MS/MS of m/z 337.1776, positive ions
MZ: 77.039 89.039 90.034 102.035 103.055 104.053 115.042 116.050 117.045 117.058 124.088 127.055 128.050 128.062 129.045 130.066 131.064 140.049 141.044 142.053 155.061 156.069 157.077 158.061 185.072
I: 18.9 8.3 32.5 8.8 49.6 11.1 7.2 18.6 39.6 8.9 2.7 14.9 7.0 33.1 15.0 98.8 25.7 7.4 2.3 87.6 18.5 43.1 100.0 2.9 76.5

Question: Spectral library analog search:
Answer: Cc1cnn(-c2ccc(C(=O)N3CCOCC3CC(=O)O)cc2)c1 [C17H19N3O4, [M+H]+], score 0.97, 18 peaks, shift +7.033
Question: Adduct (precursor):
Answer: [M+H]+
Question: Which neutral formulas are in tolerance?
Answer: C18H20N6O (+1.4 ppm), C15H26F2N2O2S (+6.0 ppm), C11H25N6O4P (+8.4 ppm); 41 CHNOPSFCl formulas within 10 ppm
Question: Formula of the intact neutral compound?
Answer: C18H20N6O
Question: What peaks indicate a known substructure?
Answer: 77.039 = phenyl
Question: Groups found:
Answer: amide; benzene ring; pyrazole
Question: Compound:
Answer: 1-(4-{3-ethyl-5H,6H,7H,8H-[1,2,4]triazolo[4,3-a]pyrazine-7-carbonyl}phenyl)-4-methyl-1H-pyrazole
Question: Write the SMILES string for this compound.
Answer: CCc1nnc2n1CCN(C(=O)c1ccc(-n3cc(C)cn3)cc1)C2
Question: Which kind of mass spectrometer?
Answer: Bruker timsTOF Pro 2
Question: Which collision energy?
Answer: 60 eV
Question: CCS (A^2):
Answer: 190.3
